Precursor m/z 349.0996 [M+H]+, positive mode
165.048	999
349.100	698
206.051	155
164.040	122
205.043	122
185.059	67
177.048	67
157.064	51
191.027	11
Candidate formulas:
C20H16N2O2S (-2.7 ppm), C12H14F6N2O3 (+4.2 ppm), C13H23Cl2FO5 (+4.8 ppm); 56 CHNOPSFCl formulas within 5 ppm
What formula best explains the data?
C20H16N2O2S
Exercise: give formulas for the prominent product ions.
206.051 C10H10N2OS+, 165.048 C8H9N2S+, 164.040 C8H8N2S+
To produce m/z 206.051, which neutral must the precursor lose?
C10H7O
Best-matching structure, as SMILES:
Cc1ccc2nc(NC(=O)COc3cccc4ccccc34)sc2c1
Which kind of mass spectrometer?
Orbitrap ID-X
Energy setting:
NCE 20%
